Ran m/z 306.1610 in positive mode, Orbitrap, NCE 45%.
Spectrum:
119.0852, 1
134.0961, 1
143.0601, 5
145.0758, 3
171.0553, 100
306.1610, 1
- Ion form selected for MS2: [M+H]+
- Monoisotopic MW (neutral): 305.1528
- The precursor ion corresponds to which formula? C19H20N3O+
- For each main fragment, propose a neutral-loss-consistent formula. 171.0553 C10H7N2O+; 145.0758 C9H9N2+; 143.0601 C9H7N2+
- What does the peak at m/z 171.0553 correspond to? C10H7N2O+
- Anyone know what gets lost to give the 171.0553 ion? C9H13N
- Candidate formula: C19H19N3O
- RDBE: 12
- Groups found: amide; benzene ring; pyrazole
- Report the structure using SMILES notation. C(=O)(Nc1c(C)cccc1CC)c1ccc(-n2cccn2)cc1
